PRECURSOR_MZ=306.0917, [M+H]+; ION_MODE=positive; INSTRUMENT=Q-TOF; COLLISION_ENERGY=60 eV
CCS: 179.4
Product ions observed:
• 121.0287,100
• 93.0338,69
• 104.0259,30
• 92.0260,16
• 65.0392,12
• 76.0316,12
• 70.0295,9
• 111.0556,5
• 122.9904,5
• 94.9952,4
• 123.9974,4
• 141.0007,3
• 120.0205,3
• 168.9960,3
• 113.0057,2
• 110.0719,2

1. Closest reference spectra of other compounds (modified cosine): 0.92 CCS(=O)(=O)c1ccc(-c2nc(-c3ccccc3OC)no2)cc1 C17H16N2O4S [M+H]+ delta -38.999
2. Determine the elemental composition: C14H15N3O3S
3. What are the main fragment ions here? 141.0007 C6H5O2S+, 122.9904 C6H3OS+, 104.0259 C5H2N3+, 94.9952 C5H3S+, 92.0260 C4H2N3+, 76.0316 C6H4+
4. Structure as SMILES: CCS(=O)(=O)c1ccc(C(=O)Nc2ccnc(C)n2)cc1
5. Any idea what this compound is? 4-(ethanesulfonyl)-N-(2-methylpyrimidin-4-yl)benzamide
